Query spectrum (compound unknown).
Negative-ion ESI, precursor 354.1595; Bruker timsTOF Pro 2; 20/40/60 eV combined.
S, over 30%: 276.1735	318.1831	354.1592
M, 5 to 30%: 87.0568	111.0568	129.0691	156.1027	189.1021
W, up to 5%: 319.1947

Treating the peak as [M+Cl]- leaves a neutral of 354.1595 - 34.9694 = 319.1901 Da.
Q: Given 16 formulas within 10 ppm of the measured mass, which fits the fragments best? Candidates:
C17H25N3O3 +1.6 ppm, 95%
C14H26FN3O4 -2.0 ppm, 93%
C11H26N7O2P +4.8 ppm, 95%
C10H22FN9O2 +6.4 ppm, 95%
Parsimony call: C17H25N3O3 (+1.6 ppm, RDBE 7) beats C11H26N7O2P, which covers the fragments equally but needs more heteroatom kinds.
Identify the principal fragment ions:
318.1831 C17H24N3O3-, loss of hydrogen chloride (ClH)
276.1735 C15H22N3O2-, loss of C2H3ClO
189.1021 C11H13N2O-, loss of C6H12ClNO2
111.0568 C5H7N2O-, loss of C12H18ClNO2
87.0568 C3H7N2O-, loss of C14H18ClNO2
Annotation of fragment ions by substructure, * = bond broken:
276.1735 *NC(C)C(=O)NCc1ccccc1CN1CCOCC1
189.1021 *Cc1ccccc1CNC(=O)C(C)N*
87.0568 *NC(=O)C(C)N*
The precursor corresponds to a C17H25N3O3 species with structure CC(=O)NC(C)C(=O)NCc1ccccc1CN1CCOCC1.
